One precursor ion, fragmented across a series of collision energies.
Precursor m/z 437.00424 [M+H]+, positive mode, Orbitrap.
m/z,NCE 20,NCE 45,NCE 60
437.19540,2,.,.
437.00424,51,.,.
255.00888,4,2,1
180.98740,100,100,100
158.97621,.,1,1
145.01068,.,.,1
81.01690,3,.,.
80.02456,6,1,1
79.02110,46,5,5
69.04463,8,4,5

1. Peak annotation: 180.98740 C9H6ClS+
2. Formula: C20H15Cl3N2OS
3. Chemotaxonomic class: Benzothiophenes / 1-benzothiophenes
4. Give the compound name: Sertaconazole
5. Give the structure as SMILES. Clc1ccc(C(Cn2ccnc2)OCc2csc3c(Cl)cccc23)c(Cl)c1
